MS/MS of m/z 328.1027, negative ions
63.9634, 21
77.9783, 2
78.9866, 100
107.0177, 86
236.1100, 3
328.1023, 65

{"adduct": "[M-H]-", "neutral_mass": "329.1097", "formula": "C15H20FNO4S", "fragments": "107.0177 C3H7O2S-; 78.9866 CH3O2S-; 63.9634 O2S-", "smiles": "CCS(=O)(=O)CC(=O)NCC1CCOC1c1ccc(F)cc1", "instrument": "Bruker timsTOF Pro 2", "collision_energy": "stepped 20/40/60 eV", "ccs": "175.5"}
